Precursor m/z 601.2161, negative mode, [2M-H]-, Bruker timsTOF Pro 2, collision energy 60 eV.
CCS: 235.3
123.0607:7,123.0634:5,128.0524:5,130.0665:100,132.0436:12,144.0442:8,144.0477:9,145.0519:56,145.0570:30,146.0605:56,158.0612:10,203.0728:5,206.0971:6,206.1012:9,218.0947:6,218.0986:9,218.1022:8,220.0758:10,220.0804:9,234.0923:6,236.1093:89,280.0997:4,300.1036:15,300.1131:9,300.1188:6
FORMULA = C17H16FNO3
FRAGMENTS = 300.1036 C17H15FNO3-, 220.0758 C15H10NO-, 158.0612 C10H8NO-, 146.0605 C9H8NO-, 144.0442 C9H6NO-, 132.0436 C8H6NO-, 130.0665 C9H8N-, 123.0607 C8H8F-
GROUPS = carboxylic acid; amide; benzene ring; aryl fluoride
SMILES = C(=O)(O)c1cccc(CNC(=O)C(C)c2ccccc2F)c1
